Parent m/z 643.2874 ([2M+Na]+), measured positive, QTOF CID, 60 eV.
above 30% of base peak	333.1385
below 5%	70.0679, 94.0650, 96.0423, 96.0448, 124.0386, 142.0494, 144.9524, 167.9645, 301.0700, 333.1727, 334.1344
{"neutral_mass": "310.1493", "formula": "C16H20F2N2O2", "smiles": "Cc1cccnc1C(F)(F)C(=O)N1CCOC2CCCCC21"}
